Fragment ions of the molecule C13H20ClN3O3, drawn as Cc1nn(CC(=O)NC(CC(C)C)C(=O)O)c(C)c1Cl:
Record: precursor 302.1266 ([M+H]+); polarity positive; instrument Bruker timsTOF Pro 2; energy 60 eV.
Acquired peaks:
{"productMz": [143.0376, 116.0267, 108.0686, 107.0611, 102.0108, 81.0577, 80.0500, 77.0395],
 "rel": [100.0, 20.8, 5.7, 6.3, 22.2, 12.0, 18.8, 11.6]}
